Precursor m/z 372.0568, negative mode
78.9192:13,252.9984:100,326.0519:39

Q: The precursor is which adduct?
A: [M+HCOO]-
Q: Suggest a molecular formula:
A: C13H18BrN3O2
Q: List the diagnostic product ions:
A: 78.9192 = bromide
Q: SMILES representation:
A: CNC(=O)CC1(O)CCCN(c2cncc(Br)c2)C1
Q: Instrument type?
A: Bruker timsTOF Pro 2
Q: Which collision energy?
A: stepped 20/40/60 eV
Q: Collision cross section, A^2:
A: 176.5
